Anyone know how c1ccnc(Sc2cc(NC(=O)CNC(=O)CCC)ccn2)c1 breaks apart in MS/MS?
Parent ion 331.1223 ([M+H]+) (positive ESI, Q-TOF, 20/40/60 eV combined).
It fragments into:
strong (>30%): 204.060 [C10H10N3S+] 216.060 [C11H10N3S+] 261.081 [C12H13N4OS+] 331.123 [C16H19N4O2S+]
medium (5-30%): 78.034 [C5H4N+] 170.072 171.080
weak (<5%): 187.033 [C10H7N2S+]
